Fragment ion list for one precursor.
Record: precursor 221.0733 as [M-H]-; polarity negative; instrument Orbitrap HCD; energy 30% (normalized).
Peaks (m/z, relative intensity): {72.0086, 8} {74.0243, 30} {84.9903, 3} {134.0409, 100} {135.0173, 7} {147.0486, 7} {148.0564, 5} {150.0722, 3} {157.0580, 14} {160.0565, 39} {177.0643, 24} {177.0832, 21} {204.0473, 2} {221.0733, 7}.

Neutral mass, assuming [M-H]-: 221.0733 + 1.0073 = 222.0806 Da.
Filtering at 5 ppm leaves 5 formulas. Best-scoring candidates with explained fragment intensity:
C11H11FN2O2 +0.5 ppm, 81%
C12H15O2P -1.8 ppm, 8%
C13H15ClO -2.6 ppm, 0%
C8H12F2N2O3 -4.6 ppm, 21%
m/z 160.0565 -> C10H7FN- (from C11H11FN2O2); no match within C8H12F2N2O3.
C11H11FN2O2 explains the most fragment signal, so it is taken as the formula (+0.5 ppm, 7 rings plus double bonds).
Formulas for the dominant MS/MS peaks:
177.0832 C10H10FN2-, loss of carbon dioxide (CO2)
160.0565 C10H7FN-, loss of CH3NO2
148.0564 C9H7FN-, loss of C2H3NO2
147.0486 C9H6FN-, loss of C2H4NO2
134.0409 C8H5FN-, loss of C3H5NO2
74.0243 C2H4NO2-, loss of C9H6FN; glycinate
72.0086 C2H2NO2-, loss of C9H8FN
Thus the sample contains 6-Fluoro-DL-tryptophan (C11H11FN2O2), drawn as NC(Cc1c[nH]c2cc(F)ccc12)C(=O)O.
